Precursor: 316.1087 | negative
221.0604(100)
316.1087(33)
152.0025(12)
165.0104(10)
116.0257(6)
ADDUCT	[M-H]-
NEUTRAL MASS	317.1156
FORMULA	C14H16ClN7
GROUPS	tertiary amine, nitrile, pyridine, piperazine, aryl chloride
SMILES	Cc1nc(CN2CCN(c3ncc(C#N)cc3Cl)CC2)n[nH]1
INSTRUMENT	Bruker timsTOF Pro 2
COLLISION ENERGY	20/40/60 eV combined
CCS	178.5
